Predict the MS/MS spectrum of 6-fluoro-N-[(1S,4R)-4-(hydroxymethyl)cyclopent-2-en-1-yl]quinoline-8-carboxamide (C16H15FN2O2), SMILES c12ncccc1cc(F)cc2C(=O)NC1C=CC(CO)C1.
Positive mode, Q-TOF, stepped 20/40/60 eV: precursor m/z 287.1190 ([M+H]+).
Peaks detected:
- Tall: 174.036; 191.062; 146.041
- Medium: 79.055; 77.040; 126.035; 287.120
- Short: 154.041
CCS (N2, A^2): 163.3
